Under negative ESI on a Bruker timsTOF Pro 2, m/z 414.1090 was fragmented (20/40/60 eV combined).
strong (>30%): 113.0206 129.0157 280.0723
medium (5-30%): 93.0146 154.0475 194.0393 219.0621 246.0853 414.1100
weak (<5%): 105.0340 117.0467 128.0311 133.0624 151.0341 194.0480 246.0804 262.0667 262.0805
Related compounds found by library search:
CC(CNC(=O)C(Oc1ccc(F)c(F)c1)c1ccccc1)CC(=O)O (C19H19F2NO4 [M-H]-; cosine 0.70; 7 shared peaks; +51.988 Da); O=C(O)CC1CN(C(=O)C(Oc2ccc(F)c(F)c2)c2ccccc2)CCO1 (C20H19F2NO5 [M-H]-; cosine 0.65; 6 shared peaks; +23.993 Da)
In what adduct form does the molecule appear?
[M-H]-
Possible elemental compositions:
C21H19F2N3O2S (-0.8 ppm), C10H21F4N5O6S (+3.4 ppm), C16H25ClF3N3S2 (+7.8 ppm), C23H17F4NO2 (-7.9 ppm); 192 CHNOPSFCl formulas within 10 ppm
Predicted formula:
C21H19F2N3O2S
Proposed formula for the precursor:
C21H18F2N3O2S-
Give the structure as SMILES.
Nc1nc2c(s1)CC(NC(=O)C(Oc1ccc(F)c(F)c1)c1ccccc1)CC2
